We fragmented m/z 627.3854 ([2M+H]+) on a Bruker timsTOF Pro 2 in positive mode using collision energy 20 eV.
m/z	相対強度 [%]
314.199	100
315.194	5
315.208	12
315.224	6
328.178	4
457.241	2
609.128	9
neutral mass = 313.1903
formula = C17H23N5O
